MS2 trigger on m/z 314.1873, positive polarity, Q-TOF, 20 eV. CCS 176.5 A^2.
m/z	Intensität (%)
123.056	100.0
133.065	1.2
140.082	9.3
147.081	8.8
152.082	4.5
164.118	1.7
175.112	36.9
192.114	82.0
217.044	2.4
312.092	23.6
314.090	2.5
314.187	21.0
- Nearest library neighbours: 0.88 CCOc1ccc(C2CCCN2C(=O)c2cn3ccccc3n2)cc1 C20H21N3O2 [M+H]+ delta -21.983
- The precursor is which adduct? [M+H]+
- Assigned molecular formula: C18H23N3O2
- Elemental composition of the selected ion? C18H24N3O2+
- Enter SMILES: CCOc1ccc(C2CCCN2C(=O)c2cc(C)n(C)n2)cc1
